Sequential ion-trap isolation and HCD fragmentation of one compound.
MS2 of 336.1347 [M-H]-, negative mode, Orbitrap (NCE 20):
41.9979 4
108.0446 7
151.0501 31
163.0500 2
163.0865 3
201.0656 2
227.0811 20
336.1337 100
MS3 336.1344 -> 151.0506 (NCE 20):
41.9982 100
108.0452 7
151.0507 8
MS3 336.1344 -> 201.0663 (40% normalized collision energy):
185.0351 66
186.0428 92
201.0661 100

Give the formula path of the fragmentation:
C19H18N3O3- -(C12H11NO)-> C7H7N2O2-
formula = C19H19N3O3
smiles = Cc1ccc(-c2nc(CCNC(=O)c3ccc(=O)n(C)c3)co2)cc1
